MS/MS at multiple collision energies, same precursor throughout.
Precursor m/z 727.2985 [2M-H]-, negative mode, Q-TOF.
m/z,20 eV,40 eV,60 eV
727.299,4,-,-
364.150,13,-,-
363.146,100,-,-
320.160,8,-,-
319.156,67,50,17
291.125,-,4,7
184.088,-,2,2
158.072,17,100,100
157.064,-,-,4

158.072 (C9H8N3-) becomes the base peak at high energy, while 363.146 (C20H19N4O3-) holds that role at low energy.
fragments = 363.146 C20H19N4O3-; 319.156 C19H19N4O-; 158.072 C9H8N3-
formula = C20H20N4O3
smiles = COc1cccc(C(C(=O)O)N2CCn3c(nnc3-c3ccccc3)C2)c1
name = 2-(3-methoxyphenyl)-2-{3-phenyl-5H,6H,7H,8H-[1,2,4]triazolo[4,3-a]pyrazin-7-yl}acetic acid
